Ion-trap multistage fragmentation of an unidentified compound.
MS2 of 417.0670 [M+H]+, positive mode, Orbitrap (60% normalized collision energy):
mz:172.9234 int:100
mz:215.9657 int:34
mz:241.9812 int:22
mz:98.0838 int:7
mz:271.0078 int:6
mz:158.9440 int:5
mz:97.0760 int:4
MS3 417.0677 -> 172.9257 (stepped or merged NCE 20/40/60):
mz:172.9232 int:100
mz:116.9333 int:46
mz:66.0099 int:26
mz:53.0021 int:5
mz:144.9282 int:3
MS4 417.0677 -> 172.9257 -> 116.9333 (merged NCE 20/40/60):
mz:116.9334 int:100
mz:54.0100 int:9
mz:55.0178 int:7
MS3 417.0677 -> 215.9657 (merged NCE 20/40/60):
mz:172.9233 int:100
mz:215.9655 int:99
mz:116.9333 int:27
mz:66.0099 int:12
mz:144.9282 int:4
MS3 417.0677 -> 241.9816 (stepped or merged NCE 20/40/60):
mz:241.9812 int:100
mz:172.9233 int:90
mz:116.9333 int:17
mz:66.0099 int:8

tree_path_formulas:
C17H18BrN6O2+ -(C10H11N5)-> C7H7BrNO2+
C17H18BrN6O2+ -(C8H9N5)-> C9H9BrNO2+
Composition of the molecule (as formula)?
C17H17BrN6O2
Molecular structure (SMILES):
O=C(c1ccc(Br)o1)N1CCN(Cc2nnnn2-c2ccccc2)CC1
